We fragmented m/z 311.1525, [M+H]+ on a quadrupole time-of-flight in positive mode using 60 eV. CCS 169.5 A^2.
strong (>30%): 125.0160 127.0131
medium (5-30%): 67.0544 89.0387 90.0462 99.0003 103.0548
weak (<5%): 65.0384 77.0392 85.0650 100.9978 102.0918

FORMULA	C16H23ClN2O2
SMILES	CC(C)C(NC(=O)NC1CCOCC1)c1ccccc1Cl
